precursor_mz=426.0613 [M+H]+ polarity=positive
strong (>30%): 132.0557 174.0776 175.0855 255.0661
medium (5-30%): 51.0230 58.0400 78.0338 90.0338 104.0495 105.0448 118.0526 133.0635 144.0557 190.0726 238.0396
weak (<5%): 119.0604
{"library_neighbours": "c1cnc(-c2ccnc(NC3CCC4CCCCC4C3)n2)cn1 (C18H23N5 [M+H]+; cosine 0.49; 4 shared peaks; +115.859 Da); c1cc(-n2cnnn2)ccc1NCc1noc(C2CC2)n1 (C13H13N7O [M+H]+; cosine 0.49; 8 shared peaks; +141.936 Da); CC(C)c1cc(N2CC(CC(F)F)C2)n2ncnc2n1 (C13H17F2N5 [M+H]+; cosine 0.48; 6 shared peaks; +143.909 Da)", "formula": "C15H13F2N7O2S2", "fragments": "255.0661 C8H11N6O2S+; 238.0396 C8H8N5O2S+; 174.0776 C8H8N5+; 90.0338 C6H4N+", "smiles": "Nc1nc(Nc2ccc(S(N)(=O)=O)cc2)nn1C(=S)Nc1c(F)cccc1F", "name": "Cdk1/2 Inhibitor III", "instrument": "Orbitrap ID-X, MSn scans merged into one pseudo-MS2", "collision_energy": "NCE 15/20/40/60 merged"}
